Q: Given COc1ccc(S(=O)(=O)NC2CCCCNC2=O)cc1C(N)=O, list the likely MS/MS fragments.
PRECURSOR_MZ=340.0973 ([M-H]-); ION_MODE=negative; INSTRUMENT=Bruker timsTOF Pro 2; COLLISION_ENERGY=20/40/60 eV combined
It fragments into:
INTENSE (30-100%): 297.092 [C13H17N2O4S-]; 340.098 [C14H18N3O5S-]
MODERATE (5-30%): 107.046; 135.032 [C7H5NO2-]; 171.010; 186.023 [C7H8NO3S-]; 214.018 [C8H8NO4S-]
FAINT (0-5%): 150.056 [C8H8NO2-]
Ion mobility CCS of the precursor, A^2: 174.8
